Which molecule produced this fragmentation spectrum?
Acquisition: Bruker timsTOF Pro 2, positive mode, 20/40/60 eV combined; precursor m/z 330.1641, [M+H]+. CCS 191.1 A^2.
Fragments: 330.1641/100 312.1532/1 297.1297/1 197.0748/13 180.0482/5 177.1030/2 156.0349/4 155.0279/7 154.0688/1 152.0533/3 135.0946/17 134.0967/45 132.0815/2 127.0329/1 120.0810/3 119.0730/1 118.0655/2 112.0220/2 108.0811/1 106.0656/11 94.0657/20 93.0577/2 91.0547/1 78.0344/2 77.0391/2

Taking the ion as [M+H]+, the neutral mass is 330.1641 - 1.0073 = 329.1568 Da.
Of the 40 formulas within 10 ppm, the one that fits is C18H23N3OS (+1.9 ppm, RDBE 9).
What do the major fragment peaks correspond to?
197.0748 C9H13N2OS+, loss of C9H11N
180.0482 C9H10NOS+, loss of C9H14N2
156.0349 C6H8N2OS+, loss of C12H16N
155.0279 C6H7N2OS+, loss of C12H17N
152.0533 C8H10NS+, loss of C10H14N2O
134.0967 C9H12N+, loss of C9H12N2OS
94.0657 C6H8N+, loss of C12H16N2OS
Assign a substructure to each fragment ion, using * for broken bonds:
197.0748 *NC(=O)c1sc(CC2CC2)nc1C
180.0482 *C(=O)c1sc(CC2CC2)nc1C
156.0349 *Cc1nc(C)c(C(=O)N*)s1
155.0279 *Cc1nc(C)c(C(=O)N*)s1
Hence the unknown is c1cc(C(C)(C)NC(=O)c2sc(CC3CC3)nc2C)cnc1C, corresponding to C18H23N3OS.
